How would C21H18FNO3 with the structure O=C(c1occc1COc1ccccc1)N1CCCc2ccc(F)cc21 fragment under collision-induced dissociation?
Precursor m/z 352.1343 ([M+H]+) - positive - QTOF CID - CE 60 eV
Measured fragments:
Dominant, over 30%: [95.0131 [C5H3O2+]; 109.0288 [C6H5O2+]; 148.0561 [C9H7FN+]; 174.0718 [C11H9FN+]; 202.0669 [C12H9FNO+]]
Intermediate, 5 to 30%: [127.0546 [C10H7+]; 154.0656; 162.0713 [C10H9FN+]; 172.0562 [C11H7FN+]; 173.0627; 186.0717 [C12H9FN+]; 200.0508 [C12H7FNO+]]
Collision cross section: 182.1
